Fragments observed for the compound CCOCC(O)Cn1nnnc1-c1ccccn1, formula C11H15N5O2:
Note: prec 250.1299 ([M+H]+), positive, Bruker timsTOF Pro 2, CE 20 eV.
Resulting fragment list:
78.034   44 <C5H4N+>
80.049   4 <C5H6N+>
85.065   17 <C5H9O+>
92.050   33
105.045   6
106.029   100
107.061   4
108.045   36
120.056   20
132.056   7
134.072   6
148.051   9
150.067   95
176.082   24
222.124   15
250.130   19 <C11H16N5O2+>
